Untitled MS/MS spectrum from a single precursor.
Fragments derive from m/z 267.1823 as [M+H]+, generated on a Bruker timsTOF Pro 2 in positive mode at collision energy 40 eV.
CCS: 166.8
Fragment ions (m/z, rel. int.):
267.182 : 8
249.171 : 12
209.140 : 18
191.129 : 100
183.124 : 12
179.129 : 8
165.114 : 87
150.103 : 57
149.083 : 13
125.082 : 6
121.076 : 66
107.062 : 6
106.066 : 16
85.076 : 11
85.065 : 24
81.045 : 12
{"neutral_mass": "266.1743", "precursor_ion": "C13H23N4O2+", "fragments": "191.129 C10H15N4+; 165.114 C8H13N4+; 150.103 C8H12N3+; 121.076 C7H9N2+; 85.065 C5H9O+", "formula": "C13H22N4O2", "rdbe": "5", "groups": "alcohol, methoxy, aniline nitrogen, pyrimidine", "smiles": "C1(OC)CC(N(C)c2cc(NCC(C)O)ncn2)C1"}
